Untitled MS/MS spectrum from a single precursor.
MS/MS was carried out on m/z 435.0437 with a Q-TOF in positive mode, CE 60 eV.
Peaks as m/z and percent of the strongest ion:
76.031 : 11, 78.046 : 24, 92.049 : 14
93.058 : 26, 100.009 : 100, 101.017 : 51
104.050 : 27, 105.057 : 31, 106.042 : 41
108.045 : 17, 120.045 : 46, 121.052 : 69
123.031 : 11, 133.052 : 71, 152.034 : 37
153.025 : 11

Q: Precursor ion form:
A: [M+H]+
Q: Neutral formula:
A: C17H14N4O6S2
Q: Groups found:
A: amide; aniline nitrogen; nitro; sulfonamide; benzene ring; thiazole
Q: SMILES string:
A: O=C(COc1ccc([N+](=O)[O-])cc1)Nc1ccc(S(=O)(=O)Nc2nccs2)cc1
